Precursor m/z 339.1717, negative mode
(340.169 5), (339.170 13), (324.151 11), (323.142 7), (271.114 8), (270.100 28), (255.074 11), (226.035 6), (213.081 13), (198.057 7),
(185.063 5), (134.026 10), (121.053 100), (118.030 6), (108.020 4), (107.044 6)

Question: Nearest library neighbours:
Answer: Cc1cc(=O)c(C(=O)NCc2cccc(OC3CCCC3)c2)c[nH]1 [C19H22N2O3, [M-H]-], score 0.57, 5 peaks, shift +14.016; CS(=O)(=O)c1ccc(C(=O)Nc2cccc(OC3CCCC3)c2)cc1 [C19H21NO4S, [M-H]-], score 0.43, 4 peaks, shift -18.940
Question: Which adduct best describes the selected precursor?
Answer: [M-H]-
Question: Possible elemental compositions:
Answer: C20H24N2O3 (+0.8 ppm), C18H26F2N2S (+1.5 ppm), C10H25FN8O2S (-4.5 ppm), C15H24F4N2O2 (+4.7 ppm), C13H29FN4OS2 (+6.7 ppm); 42 CHNOPSFCl formulas within 10 ppm
Question: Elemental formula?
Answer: C20H24N2O3
Question: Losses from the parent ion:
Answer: CH3 (a methyl radical) to 324.151
Question: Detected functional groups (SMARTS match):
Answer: amide, methoxy, benzene ring, pyridine
Question: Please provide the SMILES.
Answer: CCc1cc(C(=O)N(c2ccc(OC)cc2)C(C)C2CC2)cc(=O)[nH]1
Question: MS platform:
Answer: Bruker timsTOF Pro 2
Question: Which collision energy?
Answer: 40 eV
Question: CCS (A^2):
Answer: 189.2
